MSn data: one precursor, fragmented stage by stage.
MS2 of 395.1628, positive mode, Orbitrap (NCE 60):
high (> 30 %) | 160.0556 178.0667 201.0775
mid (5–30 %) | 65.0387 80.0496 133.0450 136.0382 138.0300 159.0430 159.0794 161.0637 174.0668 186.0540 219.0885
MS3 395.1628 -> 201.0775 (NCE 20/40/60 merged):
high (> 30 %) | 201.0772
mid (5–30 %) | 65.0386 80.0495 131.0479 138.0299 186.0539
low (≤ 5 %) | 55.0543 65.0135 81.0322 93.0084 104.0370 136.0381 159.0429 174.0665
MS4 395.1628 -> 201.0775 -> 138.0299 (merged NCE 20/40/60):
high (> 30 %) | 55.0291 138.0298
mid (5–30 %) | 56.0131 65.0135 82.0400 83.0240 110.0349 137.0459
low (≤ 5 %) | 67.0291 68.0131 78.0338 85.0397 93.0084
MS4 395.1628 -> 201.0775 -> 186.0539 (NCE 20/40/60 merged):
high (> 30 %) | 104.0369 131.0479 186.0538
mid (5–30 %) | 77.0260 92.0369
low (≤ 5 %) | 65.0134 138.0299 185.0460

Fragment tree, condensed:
C20H20FN6O2+ -(C10H11FN2O)-> C10H9N4O+ -(CH3)-> C9H6N4O+
{"adduct": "[M+H]+", "formula": "C20H19FN6O2", "class": "Haloquinolines", "smiles": "O=C(NO)c1cnc(N2CC3C(C2)C3NCc2ccc3cc(F)ccc3n2)nc1", "name": "Nanatinostat"}
